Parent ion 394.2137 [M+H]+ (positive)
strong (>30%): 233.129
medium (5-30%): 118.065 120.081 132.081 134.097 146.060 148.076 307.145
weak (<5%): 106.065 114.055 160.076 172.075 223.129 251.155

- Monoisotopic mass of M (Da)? 393.2052
- Formula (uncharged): C23H27N3O3
- Enter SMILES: Cc1ccc(C(=O)N2CCOCC2)cc1NCC(=O)N1CCCc2ccccc21
- MS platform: Bruker timsTOF Pro 2
- Energy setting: 40 eV
- Collision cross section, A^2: 192.1
